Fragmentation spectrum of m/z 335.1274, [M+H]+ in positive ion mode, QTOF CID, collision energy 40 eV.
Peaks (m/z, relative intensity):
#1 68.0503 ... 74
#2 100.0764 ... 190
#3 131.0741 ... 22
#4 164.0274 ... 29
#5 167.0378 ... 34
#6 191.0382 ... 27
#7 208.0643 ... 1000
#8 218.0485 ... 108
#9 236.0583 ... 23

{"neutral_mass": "334.1197", "formula": "C16H19ClN4O2", "smiles": "COC1CNC(C(=O)Nc2cc(C)n(-c3cccc(Cl)c3)n2)C1"}
